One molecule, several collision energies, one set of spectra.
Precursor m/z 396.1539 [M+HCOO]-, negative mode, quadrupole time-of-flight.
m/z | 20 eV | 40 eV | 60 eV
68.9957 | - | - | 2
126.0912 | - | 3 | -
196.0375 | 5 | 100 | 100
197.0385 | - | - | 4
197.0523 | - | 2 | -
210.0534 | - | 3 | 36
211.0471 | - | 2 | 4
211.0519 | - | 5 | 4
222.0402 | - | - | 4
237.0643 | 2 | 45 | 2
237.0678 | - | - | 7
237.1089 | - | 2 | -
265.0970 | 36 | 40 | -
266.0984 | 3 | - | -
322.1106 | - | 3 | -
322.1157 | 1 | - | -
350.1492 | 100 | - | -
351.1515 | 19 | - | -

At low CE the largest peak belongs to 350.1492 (C18H19F3N3O-); by high CE, 196.0375 (C10H5F3N-) is largest.
1. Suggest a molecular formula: C18H20F3N3O
2. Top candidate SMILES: CCCNC(=O)C1CCCN1c1cc(C(F)(F)F)nc2ccccc12
